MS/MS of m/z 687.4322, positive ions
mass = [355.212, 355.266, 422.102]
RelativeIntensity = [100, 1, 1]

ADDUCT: [2M+Na]+
NEUTRAL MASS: 332.2212
FORMULA: C18H28N4O2
INSTRUMENT: Bruker timsTOF Pro 2
COLLISION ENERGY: 20 eV
CCS: 251.1
